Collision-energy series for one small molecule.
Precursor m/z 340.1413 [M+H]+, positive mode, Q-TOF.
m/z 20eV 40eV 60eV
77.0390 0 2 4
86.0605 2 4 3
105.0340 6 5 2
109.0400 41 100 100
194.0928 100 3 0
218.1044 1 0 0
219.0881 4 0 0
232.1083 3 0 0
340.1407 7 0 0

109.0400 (C5H5N2O+) becomes the base peak at high energy, while 194.0928 (C9H12N3O2+) holds that role at low energy.
fragments: 194.0928 C9H12N3O2+; 109.0400 C5H5N2O+
formula: C17H17N5O3
smiles: Cc1cc(C(=O)N2CCOCC2c2noc(-c3ccccc3)n2)[nH]n1
